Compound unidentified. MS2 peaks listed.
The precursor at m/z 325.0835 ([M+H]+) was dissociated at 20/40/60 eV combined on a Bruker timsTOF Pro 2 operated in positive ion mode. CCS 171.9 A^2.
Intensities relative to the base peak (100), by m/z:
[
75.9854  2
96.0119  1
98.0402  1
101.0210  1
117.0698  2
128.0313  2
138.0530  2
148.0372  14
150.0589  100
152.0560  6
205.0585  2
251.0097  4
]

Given [M+H]+, one obtains M = 325.0835 - 1.0073 = 324.0762 Da.
Entry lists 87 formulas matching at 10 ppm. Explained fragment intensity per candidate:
C12H13ClF4N4 -0.8 ppm, 98%
C10H9F5N6O +1.3 ppm, 98%
C12H15F3N2O3S +2.1 ppm, 100%
C9H17ClN6O3S -2.8 ppm, 100%
C10H12N8O3S +2.8 ppm, 100%
Fragments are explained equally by C12H15F3N2O3S and C10H12N8O3S; identified formula C12H15F3N2O3S (+2.1 ppm, RDBE 5).
Key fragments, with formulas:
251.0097 C8H6F3N2O2S+, loss of C4H10O
150.0589 C5H12NO2S+, loss of C7H4F3NO
148.0372 C6H5F3N+, loss of C6H11NO3S
Fragment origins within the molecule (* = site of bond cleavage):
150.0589 *CNS(=O)(=O)CCCC
148.0372 *Nc1ccc(F)c(F)c1F
The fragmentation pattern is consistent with CCCCS(=O)(=O)NCC(=O)Nc1ccc(F)c(F)c1F, formula C12H15F3N2O3S.
